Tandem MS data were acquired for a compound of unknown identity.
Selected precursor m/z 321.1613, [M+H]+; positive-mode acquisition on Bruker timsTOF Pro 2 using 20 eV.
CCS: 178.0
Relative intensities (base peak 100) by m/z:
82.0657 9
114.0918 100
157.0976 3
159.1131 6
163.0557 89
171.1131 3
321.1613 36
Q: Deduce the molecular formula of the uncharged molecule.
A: C17H21FN2O3
Q: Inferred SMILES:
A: COC1CC(C(=O)NCc2oc3ccc(F)cc3c2C)N(C)C1
Q: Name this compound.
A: (2S,4S)-N-[(5-fluoro-3-methyl-1-benzofuran-2-yl)methyl]-4-methoxy-1-methylpyrrolidine-2-carboxamide
